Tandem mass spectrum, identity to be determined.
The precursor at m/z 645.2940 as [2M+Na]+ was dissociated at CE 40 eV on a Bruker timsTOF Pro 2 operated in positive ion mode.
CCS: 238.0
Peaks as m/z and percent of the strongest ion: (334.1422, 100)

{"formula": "C19H21NO3", "smiles": "O=C(C1COCCO1)N1CCCC1c1cccc2ccccc12", "name": "1-(1,4-dioxane-2-carbonyl)-2-(naphthalen-1-yl)pyrrolidine"}
